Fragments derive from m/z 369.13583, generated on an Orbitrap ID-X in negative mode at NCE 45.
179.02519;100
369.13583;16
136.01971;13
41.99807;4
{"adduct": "[M-H]-", "formula": "C19H19FN4O3", "fragments": "41.99807 CNO-", "smiles": "Cn1cccc1C(=O)N1CCC(n2c(=O)[nH]c3ccc(F)cc3c2=O)CC1"}
